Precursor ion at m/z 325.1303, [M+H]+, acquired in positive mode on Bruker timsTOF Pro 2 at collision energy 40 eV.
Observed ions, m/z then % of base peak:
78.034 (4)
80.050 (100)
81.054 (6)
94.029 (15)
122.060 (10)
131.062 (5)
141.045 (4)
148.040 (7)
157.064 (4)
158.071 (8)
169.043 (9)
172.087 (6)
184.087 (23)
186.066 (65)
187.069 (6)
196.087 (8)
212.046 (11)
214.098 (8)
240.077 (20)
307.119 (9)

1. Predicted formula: C17H16N4O3
2. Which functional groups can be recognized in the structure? carboxylic acid, amide, benzene ring, pyrazole
3. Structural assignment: OC(=O)c1ccn(-c2cccc(NC(=O)CCn3cccc3)c2)n1
4. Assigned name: 1-{3-[3-(1H-pyrrol-1-yl)propanamido]phenyl}-1H-pyrazole-3-carboxylic acid
